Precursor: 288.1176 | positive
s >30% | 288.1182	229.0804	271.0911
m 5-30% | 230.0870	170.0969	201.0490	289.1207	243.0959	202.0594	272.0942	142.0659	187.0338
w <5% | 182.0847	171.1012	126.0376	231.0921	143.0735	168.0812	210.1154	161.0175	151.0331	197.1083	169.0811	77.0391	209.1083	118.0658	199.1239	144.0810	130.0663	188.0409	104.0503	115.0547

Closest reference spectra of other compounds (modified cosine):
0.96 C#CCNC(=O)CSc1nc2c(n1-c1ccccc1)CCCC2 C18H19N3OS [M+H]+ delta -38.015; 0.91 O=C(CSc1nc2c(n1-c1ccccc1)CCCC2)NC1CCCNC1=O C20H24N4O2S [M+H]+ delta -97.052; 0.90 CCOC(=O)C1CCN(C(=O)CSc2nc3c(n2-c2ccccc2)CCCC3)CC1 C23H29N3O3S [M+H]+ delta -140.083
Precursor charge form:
[M+H]+
Possible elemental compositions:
C12H18FN3O2S (-0.2 ppm), C14H22ClNOS (-2.6 ppm), C15H17N3OS (+3.8 ppm), C12H13N7O2 (-9.6 ppm), C16H18NO2P (+9.8 ppm); 30 CHNOPSFCl formulas within 10 ppm
Q: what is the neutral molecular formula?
C15H17N3OS
Deduce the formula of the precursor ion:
C15H18N3OS+
Identify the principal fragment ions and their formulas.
271.0911 C15H15N2OS+, 229.0804 C13H13N2S+, 201.0490 C11H9N2S+
Unsaturation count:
9
Deduced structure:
NC(=O)CSc1nc2c(n1-c1ccccc1)CCCC2
MS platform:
Bruker timsTOF Pro 2
Collision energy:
stepped 20/40/60 eV
